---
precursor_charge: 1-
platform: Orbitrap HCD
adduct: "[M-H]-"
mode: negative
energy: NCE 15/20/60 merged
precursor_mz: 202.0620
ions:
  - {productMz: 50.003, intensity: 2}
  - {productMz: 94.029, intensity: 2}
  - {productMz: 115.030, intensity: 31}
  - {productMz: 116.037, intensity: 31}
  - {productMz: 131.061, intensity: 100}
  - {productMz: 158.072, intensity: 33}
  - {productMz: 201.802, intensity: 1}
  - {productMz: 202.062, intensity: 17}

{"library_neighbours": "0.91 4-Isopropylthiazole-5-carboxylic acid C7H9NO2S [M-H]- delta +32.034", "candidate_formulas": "C10H9N3O2 (-1.0 ppm), C7H13ClF3N (+2.0 ppm), C5H10ClN7 (+3.2 ppm)", "formula": "C10H9N3O2", "neutral_losses": "CO2 (carbon dioxide) to 158.072", "smiles": "Cn1cc(-c2ncccc2C(=O)O)cn1"}
